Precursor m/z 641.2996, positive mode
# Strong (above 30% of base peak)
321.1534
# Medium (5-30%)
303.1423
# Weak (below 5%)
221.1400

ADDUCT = [2M+H]+
NEUTRAL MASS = 320.1460
FORMULA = C13H19F3N4O2
SMILES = O=C(COCC(F)(F)F)N1CCC(c2nncn2CC)CC1
NAME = 1-[4-(4-ethyl-4H-1,2,4-triazol-3-yl)piperidin-1-yl]-2-(2,2,2-trifluoroethoxy)ethan-1-one
INSTRUMENT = Bruker timsTOF Pro 2
COLLISION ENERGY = stepped 20/40/60 eV
CCS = 233.7
